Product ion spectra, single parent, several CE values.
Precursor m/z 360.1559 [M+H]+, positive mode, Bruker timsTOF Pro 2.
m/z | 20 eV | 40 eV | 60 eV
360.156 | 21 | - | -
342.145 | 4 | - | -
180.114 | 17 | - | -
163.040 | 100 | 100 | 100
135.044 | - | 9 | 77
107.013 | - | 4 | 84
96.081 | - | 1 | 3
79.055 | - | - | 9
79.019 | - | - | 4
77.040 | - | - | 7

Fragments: 180.114 C9H14N3O+, 163.040 C9H7O3+, 135.044 C8H7O2+, 107.013 C6H3O2+
Formula: C18H21N3O5
Smiles: Cc1noc(CC2(O)CCCN(C(=O)c3ccc4c(c3)OCCO4)C2)n1
Name: 1-(2,3-dihydro-1,4-benzodioxine-6-carbonyl)-3-[(3-methyl-1,2,4-oxadiazol-5-yl)methyl]piperidin-3-ol
